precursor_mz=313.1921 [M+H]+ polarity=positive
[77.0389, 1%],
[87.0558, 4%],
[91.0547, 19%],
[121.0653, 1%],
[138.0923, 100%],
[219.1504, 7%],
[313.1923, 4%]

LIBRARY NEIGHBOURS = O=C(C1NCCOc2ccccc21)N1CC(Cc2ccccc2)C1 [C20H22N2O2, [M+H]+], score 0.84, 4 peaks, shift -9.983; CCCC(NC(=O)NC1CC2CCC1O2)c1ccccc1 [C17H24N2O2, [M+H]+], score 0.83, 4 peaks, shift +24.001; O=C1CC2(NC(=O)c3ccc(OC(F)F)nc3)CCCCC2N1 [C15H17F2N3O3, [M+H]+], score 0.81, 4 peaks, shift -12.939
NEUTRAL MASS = 312.1838
FORMULA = C19H24N2O2
RDBE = 9
GROUPS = urea, benzene ring
SMILES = N(CCOc1ccccc1)C(=O)NC(C)CCc1ccccc1
INSTRUMENT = Bruker timsTOF Pro 2
COLLISION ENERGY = 20/40/60 eV combined
